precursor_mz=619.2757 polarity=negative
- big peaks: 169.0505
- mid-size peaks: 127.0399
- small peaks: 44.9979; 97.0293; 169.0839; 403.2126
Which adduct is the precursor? [M+HCOO]-. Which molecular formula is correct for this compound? C31H42O10. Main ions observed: 403.2126 C23H31O6-, 169.0505 C8H9O4-, 127.0399 C6H7O3-. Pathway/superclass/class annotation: Terpenoids > Steroids. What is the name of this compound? Asclepin. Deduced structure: O1CC(C2CCC3(O)C4CCC5CC6OC7OC(C)CC(OC(C)=O)C7(O)OC6CC5(C=O)C4CCC23C)=CC1=O. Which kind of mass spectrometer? Orbitrap ID-X. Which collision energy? NCE 20.
